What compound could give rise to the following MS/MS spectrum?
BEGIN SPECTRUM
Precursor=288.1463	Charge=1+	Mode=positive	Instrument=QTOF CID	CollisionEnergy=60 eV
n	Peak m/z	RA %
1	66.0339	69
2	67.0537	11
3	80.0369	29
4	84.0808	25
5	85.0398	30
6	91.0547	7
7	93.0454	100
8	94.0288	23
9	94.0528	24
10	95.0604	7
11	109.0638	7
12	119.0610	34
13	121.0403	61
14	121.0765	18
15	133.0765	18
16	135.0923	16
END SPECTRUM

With [M+H]+ as the ion type, we get M = 288.1463 - 1.0073 = 287.1390.
Candidate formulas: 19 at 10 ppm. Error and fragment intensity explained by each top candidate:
C11H18FN5O3 -1.2 ppm, 98%
C14H17N5O2 +2.8 ppm, 98%
C12H22N3O3P -3.0 ppm, 98%
Coverage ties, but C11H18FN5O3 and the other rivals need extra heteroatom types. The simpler C14H17N5O2 is right (+2.8 ppm; RDBE 9).
Fragment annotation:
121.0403 C6H5N2O+, loss of C8H13N3O
119.0610 C7H7N2+, loss of C7H11N3O2
93.0454 C5H5N2+, loss of C9H13N3O2
85.0398 C3H5N2O+, loss of C11H13N3O
66.0339 C4H4N+, loss of C10H14N4O2
Possible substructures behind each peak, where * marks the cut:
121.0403 *C(=O)c1cncnc1C
93.0454 *c1cncnc1C
85.0398 *Oc1cn[nH]c1
Everything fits Cc1ncncc1C(=O)NC1CCCC1Oc1cn[nH]c1, a C14H17N5O2 molecule.
Configuration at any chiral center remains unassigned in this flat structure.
